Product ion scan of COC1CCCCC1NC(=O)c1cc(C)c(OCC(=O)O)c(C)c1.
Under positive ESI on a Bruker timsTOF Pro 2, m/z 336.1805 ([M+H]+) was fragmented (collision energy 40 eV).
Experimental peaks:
STRONG (over 30%): 149.060 [C9H9O2+]	207.066 [C11H11O4+]
MEDIUM (5 to 30%): 137.060 [C8H9O2+]	148.052 [C9H8O2+]
WEAK (up to 5%): 105.070 [C8H9+]	120.057 [C8H8O+]	121.065 [C8H9O+]	135.080 [C9H11O+]
CCS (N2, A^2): 185.8
